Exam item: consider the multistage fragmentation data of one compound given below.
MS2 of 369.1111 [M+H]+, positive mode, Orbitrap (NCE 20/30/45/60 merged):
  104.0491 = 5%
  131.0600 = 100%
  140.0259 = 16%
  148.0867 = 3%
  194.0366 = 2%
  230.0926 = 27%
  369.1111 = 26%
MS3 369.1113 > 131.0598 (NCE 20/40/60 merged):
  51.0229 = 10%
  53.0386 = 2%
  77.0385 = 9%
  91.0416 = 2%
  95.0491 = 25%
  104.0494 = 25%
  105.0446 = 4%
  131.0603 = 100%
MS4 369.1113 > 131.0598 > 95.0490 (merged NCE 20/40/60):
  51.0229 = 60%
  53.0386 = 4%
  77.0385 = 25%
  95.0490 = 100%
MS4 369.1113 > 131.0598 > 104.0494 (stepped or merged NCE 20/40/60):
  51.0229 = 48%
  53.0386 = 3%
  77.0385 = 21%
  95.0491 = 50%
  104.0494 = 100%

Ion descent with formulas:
C19H18ClN4O2+ -(C11H11ClN2O2)-> C8H7N2+ -(CHN)-> C7H6N+
Q: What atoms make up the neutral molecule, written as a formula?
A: C19H17ClN4O2
Q: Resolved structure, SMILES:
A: O=C(NCc1nc2ccccc2[nH]1)C1CC(=O)N(c2ccc(Cl)cc2)C1
